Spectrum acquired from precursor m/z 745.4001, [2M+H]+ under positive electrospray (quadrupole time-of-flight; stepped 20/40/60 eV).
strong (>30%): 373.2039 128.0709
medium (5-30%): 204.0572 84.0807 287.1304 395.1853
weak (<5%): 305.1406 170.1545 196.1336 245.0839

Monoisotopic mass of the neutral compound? 372.1962
Determine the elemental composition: C20H25FN4O2
Rings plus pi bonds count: 10
Give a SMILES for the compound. O=C(Nc1cnn(-c2ccccc2F)c1)N1CCC(OC2CCCC2)CC1
